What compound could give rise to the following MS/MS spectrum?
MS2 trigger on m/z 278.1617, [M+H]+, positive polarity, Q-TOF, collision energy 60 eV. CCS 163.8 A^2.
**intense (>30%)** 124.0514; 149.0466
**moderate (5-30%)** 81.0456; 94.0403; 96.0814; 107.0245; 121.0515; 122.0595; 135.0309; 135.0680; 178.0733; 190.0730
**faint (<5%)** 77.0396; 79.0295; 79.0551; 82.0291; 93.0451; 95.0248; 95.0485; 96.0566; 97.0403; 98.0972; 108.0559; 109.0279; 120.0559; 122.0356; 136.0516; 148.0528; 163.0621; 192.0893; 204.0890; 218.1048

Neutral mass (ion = [M+H]+): 278.1617 - 1.0073 = 277.1544 Da.
With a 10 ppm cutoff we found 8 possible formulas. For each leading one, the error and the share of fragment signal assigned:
C13H19N5O2 +2.0 ppm, 100%
C10H20FN5O3 -2.1 ppm, 82%
C11H24N3O3P -4.0 ppm, 80%
C8H20ClN9 +5.1 ppm, 83%
Chosen: C13H19N5O2. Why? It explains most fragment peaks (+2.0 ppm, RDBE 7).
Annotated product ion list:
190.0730 C8H8N5O+, loss of C5H12O
178.0733 C7H8N5O+, loss of C6H12O
149.0466 C6H5N4O+, loss of C7H15NO
135.0309 C5H3N4O+, loss of C8H17NO
121.0515 C5H5N4+, loss of C8H15NO2
Candidate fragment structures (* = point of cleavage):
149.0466 *c1nc2c(cnn2C)c(=O)[nH]1
135.0309 *c1nc2c(cnn2*)c(=O)[nH]1
In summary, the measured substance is COCC1CCCN(c2nc3c(cnn3C)c(=O)[nH]2)C1, of composition C13H19N5O2.
